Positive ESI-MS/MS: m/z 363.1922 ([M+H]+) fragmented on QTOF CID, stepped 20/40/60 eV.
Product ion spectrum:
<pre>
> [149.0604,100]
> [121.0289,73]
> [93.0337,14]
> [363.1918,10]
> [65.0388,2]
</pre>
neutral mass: 362.1842
precursor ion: C19H27N2O5+
fragments: 149.0604 C9H9O2+; 121.0289 C7H5O2+; 93.0337 C6H5O+
formula: C19H26N2O5
rdbe: 8
groups: amide, benzene ring, piperidine
smiles: CCOc1ccc(C(=O)N2CCC(NC(=O)C3COCCO3)CC2)cc1
name: N-[1-(4-ethoxybenzoyl)piperidin-4-yl]-1,4-dioxane-2-carboxamide
